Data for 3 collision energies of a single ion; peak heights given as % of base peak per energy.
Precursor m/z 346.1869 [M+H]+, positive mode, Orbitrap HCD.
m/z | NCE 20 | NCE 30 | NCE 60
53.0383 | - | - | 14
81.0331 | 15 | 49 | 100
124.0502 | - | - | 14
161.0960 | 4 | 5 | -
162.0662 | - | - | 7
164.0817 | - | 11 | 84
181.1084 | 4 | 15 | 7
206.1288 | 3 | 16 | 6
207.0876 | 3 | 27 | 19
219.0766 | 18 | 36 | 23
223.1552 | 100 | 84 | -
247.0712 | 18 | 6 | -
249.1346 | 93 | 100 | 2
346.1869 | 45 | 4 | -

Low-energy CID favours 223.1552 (C11H19N4O+), whereas high-energy CID favours 81.0331 (C5H5O+).
Q: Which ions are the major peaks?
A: 249.1346 C12H17N4O2+, 223.1552 C11H19N4O+, 207.0876 C9H11N4O2+, 206.1288 C11H16N3O+, 181.1084 C8H13N4O+, 164.0817 C8H10N3O+, 124.0502 C5H6N3O+, 81.0331 C5H5O+
Q: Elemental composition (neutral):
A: C17H23N5O3
Q: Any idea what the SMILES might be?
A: CCCOc1nccnc1N1CCC(NC(=O)NCc2ccco2)C1
Q: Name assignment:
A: 1-[(FURAN-2-YL)METHYL]-3-[1-(3-PROPOXYPYRAZIN-2-YL)PYRROLIDIN-3-YL]UREA
